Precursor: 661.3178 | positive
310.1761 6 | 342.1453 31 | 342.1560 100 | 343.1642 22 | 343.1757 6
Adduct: [2M+Na]+
Neutral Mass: 319.1644
Formula: C15H21N5O3
Precursor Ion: C30H42N10NaO6+
Instrument: Bruker timsTOF Pro 2
Collision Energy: 20/40/60 eV combined
Ccs: 242.3
